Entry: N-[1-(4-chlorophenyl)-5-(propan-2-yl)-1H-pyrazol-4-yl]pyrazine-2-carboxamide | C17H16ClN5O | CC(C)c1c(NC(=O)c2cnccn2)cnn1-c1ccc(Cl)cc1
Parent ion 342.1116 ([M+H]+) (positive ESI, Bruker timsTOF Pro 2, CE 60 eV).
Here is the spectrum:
**+++ over 30%** 79.0300, 111.0002 [C6H4Cl+], 138.0111
**++ 5 to 30%** 169.0768 [C11H9N2+], 183.0925 [C12H11N2+], 244.0646 [C13H11ClN3+]
